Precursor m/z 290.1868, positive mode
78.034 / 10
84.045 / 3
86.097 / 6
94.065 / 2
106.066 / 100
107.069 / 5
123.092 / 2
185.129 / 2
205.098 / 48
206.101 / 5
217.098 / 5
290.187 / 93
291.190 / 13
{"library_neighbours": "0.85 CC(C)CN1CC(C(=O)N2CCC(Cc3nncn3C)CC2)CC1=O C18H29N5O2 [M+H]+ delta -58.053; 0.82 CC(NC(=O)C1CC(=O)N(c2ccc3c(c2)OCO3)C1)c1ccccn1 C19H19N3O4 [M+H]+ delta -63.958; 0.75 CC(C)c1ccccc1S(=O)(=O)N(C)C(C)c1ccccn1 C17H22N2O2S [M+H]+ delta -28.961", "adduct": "[M+H]+", "neutral_mass": "289.1790", "candidate_formulas": "C16H23N3O2 (+1.7 ppm), C14H28NO3P (-4.0 ppm), C11H24ClN7 (+4.7 ppm); 9 CHNOPSFCl formulas within 10 ppm", "formula": "C16H23N3O2", "rdbe": "7", "smiles": "C(=O)(NCCc1ccccn1)C1CC(=O)N(CC(C)C)C1", "instrument": "Bruker timsTOF Pro 2", "collision_energy": "20/40/60 eV combined", "ccs": "170.2"}
